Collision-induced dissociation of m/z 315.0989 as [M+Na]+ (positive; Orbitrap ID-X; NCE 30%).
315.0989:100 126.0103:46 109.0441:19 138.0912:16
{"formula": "C11H20N2O5S", "fragments": "138.0912 C8H12NO+", "rdbe": "3", "smiles": "CCS(=O)(=O)N1CCN(C(=O)C2COCCO2)CC1"}
